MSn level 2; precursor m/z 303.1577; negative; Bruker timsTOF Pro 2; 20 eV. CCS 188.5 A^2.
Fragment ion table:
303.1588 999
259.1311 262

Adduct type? [M-H]-
Exact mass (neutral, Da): 304.1648
Elemental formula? C14H20N6O2
Identify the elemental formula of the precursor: C14H19N6O2-
Rings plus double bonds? 8
Enter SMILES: Cc1nnc(CNC(=O)c2n[nH]c3c2CC(C)OC3C)n1C
